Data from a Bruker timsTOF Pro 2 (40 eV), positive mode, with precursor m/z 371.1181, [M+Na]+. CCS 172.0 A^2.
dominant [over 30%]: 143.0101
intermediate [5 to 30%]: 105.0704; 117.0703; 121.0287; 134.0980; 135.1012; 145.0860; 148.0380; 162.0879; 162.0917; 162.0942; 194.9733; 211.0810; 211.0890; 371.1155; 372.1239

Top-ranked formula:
C18H18F2N2O3
Title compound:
2-{[2-(difluoromethoxy)phenyl]formamido}-N-(2-phenylethyl)acetamide
Connectivity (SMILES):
O=C(CNC(=O)c1ccccc1OC(F)F)NCCc1ccccc1
